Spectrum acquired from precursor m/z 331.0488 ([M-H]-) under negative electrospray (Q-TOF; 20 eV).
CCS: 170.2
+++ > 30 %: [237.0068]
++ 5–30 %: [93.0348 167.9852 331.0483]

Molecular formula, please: C12H11F3N4O2S. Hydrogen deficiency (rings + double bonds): 8. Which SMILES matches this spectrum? O=C(NCCOc1ccccc1)Nc1nnc(C(F)(F)F)s1.
